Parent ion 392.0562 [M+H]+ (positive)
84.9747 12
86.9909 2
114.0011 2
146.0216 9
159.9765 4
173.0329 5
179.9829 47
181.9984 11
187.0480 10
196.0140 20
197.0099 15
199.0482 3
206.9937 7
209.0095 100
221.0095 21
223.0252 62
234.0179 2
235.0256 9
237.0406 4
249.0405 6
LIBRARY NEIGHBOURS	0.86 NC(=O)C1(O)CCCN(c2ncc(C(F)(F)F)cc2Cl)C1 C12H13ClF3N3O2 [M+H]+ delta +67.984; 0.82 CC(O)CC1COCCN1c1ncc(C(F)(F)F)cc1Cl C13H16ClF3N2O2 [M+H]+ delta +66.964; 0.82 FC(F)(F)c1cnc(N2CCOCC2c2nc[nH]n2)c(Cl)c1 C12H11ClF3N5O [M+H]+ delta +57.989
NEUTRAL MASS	391.0481
FORMULA	C14H13ClF3N5OS
FRAGMENTS	221.0095 C8H5ClF3N2+, 209.0095 C7H5ClF3N2+, 187.0480 C8H6F3N2+, 181.9984 C6H4ClF3N+, 179.9829 C6H2ClF3N+
RDBE	9
SMILES	O=C(c1cnns1)N1CCCN(c2ncc(C(F)(F)F)cc2Cl)CC1
INSTRUMENT	Bruker timsTOF Pro 2
COLLISION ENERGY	60 eV
CCS	177.2
